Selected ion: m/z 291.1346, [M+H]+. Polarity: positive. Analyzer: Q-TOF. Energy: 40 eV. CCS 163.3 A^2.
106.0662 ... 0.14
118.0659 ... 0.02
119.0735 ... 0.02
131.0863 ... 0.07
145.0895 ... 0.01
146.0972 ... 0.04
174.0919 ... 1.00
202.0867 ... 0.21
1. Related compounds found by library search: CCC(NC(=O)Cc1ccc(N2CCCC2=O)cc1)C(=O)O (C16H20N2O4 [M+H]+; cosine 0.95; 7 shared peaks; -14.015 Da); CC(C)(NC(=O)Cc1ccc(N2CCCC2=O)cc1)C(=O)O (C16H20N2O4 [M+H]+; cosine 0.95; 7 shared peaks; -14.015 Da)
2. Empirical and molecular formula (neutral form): C15H18N2O4
3. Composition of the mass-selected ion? C15H19N2O4+
4. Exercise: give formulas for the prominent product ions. 202.0867 C12H12NO2+; 174.0919 C11H12NO+; 146.0972 C10H12N+; 131.0863 C10H11+; 106.0662 C7H8N+
5. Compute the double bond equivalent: 8
6. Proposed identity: (2R)-2-{2-[4-(2-oxopyrrolidin-1-yl)phenyl]acetamido}propanoic acid
7. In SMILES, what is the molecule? CC(NC(=O)Cc1ccc(N2CCCC2=O)cc1)C(=O)O
